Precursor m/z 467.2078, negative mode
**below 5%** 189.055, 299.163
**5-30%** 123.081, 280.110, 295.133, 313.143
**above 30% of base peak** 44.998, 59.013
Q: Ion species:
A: [M+HCOO]-
Q: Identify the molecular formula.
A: C23H31FO6
Q: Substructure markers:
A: 59.013 = acetate or sugar cross-ring ion
Q: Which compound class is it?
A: Lipids and lipid-like molecules > Steroids and steroid derivatives > Pregnane steroids
Q: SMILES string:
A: CC(=O)OCC(=O)C1(O)CCC2C3CCC4=CC(=O)CCC4(C)C3(F)C(O)CC21C
Q: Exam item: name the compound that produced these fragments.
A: Fludrocortisone acetate
Q: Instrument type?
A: Orbitrap ID-X
Q: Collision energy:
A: 60% (normalized)
